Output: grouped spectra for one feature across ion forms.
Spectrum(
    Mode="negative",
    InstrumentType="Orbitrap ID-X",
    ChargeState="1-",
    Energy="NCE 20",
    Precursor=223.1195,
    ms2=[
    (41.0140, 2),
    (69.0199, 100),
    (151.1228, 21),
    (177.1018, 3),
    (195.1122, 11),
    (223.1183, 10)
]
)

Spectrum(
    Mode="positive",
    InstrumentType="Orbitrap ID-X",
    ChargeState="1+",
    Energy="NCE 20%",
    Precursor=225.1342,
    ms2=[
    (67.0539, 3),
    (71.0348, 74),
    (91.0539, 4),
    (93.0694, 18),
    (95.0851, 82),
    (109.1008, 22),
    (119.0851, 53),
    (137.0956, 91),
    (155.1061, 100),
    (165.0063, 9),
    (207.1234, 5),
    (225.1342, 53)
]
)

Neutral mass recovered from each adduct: 224.1268 from 223.1195 as [M-H]-, 224.1269 from 225.1342 as [M+H]+.
Question: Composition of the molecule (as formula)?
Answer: C10H16N4O2
Question: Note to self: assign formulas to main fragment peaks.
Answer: from the [M-H]- precursor, 69.0199 CHN4-
Question: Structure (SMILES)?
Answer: C(n1cnnn1)C1(CC(=O)O)CCCCC1
